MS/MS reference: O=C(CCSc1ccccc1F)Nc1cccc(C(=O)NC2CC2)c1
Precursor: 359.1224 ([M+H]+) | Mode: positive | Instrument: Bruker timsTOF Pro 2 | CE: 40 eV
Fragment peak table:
92.050 : 28 <C6H6N+> | 118.065 : 19 <C8H8N+> | 119.073 : 32 <C8H9N+> | 120.045 : 98 | 141.017 : 23 <C7H6FS+> | 155.033 : 100 <C8H8FS+> | 186.072 : 23 | 187.079 : 23 | 188.087 : 18 | 199.080 : 25 | 218.044 : 19 | 302.065 : 75 <C16H13FNO2S+>
